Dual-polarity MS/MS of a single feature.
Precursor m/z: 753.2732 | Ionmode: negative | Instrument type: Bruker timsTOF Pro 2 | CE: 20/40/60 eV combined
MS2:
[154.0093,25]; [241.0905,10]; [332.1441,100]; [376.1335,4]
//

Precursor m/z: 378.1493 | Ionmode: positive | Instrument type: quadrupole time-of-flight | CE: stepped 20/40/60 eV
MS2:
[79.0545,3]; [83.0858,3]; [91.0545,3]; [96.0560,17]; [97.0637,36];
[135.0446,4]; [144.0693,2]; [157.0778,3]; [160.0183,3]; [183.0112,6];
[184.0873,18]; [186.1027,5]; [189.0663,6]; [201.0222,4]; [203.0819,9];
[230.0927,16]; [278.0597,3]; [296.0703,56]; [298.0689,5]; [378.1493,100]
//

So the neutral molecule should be 377.1402 from 753.2732 as [2M-H]-; 377.1420 from 378.1493 as [M+H]+.
What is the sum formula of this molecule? C18H23N3O4S
Which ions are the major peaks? from the [2M-H]- precursor, 376.1335 C18H22N3O4S-, 332.1441 C17H22N3O2S-, 154.0093 C5H4N3OS-
Molecular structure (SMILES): Cc1cc(NS(=O)(=O)c2ccc(CC(=O)O)cc2)nn1C1CCCCC1
Name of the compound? 2-{4-[(1-cyclohexyl-5-methyl-1H-pyrazol-3-yl)sulfamoyl]phenyl}acetic acid
